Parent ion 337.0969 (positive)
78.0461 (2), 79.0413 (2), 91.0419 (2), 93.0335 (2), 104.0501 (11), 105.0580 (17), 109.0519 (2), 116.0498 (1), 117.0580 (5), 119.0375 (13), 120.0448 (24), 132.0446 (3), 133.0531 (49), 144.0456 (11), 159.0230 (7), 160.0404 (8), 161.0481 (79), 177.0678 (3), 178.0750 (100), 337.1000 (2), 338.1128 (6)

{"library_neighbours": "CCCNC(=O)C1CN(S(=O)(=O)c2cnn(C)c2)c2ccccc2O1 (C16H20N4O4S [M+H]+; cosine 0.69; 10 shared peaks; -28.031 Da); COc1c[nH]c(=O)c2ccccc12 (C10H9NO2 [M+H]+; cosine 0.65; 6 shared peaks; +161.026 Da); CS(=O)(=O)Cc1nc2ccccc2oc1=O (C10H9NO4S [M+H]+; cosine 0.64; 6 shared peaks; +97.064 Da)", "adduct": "[M+H]+", "formula": "C14H16N4O4S", "precursor_ion": "C14H17N4O4S+", "fragments": "178.0750 C9H10N2O2+; 144.0456 C9H6NO+; 120.0448 C7H6NO+; 105.0580 C7H7N+; 104.0501 C7H6N+", "smiles": "C1C(C(N)=O)Oc2ccccc2N1S(=O)(=O)c1c(C)n[nH]c1C", "instrument": "Bruker timsTOF Pro 2", "collision_energy": "20/40/60 eV combined", "ccs": "168.4"}
